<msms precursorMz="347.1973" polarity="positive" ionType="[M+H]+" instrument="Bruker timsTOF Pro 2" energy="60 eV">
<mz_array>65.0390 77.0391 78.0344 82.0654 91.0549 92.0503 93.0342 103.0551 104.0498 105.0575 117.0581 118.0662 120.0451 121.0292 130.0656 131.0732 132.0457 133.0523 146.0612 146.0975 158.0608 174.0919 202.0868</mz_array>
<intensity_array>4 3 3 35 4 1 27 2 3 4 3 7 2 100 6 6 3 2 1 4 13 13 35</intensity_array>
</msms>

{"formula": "C19H26N2O4", "smiles": "C1(=O)CCCCN1c1ccc(C(=O)NC(CC(C)C)C(=O)OC)cc1"}
